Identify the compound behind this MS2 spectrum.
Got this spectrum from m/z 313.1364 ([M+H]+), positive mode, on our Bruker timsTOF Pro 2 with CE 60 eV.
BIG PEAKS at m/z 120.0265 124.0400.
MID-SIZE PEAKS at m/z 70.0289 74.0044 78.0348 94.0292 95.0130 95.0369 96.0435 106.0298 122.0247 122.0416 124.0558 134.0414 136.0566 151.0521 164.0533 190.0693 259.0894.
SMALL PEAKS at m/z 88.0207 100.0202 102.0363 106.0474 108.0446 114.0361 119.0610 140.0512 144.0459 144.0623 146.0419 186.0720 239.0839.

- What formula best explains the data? C15H18F2N2O3
- Best-matching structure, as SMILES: O=C(c1ccc(OCC2CC2)nc1)N1CCOCC(F)(F)C1
- Compound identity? 4-[6-(cyclopropylmethoxy)pyridine-3-carbonyl]-6,6-difluoro-1,4-oxazepane
